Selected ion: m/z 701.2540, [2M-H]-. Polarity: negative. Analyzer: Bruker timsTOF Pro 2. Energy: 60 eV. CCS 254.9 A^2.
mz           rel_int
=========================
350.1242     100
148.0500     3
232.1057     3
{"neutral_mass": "351.1307", "formula": "C16H16F3N5O", "groups": "amide; nitrile; imidazole; trifluoromethyl", "smiles": "CN(CC1CCc2nc(C(F)(F)F)cn2C1)C(=O)c1c[nH]c(C#N)c1"}
